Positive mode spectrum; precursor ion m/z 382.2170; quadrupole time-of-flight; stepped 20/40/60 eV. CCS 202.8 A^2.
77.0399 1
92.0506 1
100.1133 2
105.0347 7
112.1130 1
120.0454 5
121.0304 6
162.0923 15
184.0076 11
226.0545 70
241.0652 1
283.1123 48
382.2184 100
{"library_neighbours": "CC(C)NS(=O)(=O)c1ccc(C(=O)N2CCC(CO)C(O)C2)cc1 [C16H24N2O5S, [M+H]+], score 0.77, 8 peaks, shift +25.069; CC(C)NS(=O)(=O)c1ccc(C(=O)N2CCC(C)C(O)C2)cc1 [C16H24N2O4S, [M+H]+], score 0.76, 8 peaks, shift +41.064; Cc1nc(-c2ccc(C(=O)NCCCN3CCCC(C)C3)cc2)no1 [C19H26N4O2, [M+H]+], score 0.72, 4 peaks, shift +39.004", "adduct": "[M+H]+", "formula": "C19H31N3O3S", "fragments": "283.1123 C13H19N2O3S+; 226.0545 C10H12NO3S+; 184.0076 C7H6NO3S+; 162.0923 C10H12NO+; 120.0454 C7H6NO+; 105.0347 C7H5O+", "smiles": "N(C(C)C)S(=O)(=O)c1ccc(C(=O)NCCCN2CCC(C)CC2)cc1", "name": "N-[3-(4-methylpiperidin-1-yl)propyl]-4-[(propan-2-yl)sulfamoyl]benzamide"}
